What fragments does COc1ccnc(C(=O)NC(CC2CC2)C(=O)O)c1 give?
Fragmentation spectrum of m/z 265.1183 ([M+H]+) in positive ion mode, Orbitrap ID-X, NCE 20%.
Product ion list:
219.113 <100> C12H15N2O2+, 265.118 <20> C13H17N2O4+, 154.050 <16> C7H8NO3+, 153.066 <11> C7H9N2O2+, 179.082 <10> C9H11N2O2+, 209.056 <9> C9H9N2O4+, 201.102 <8> C12H13N2O+, 126.055 <6> C6H8NO2+
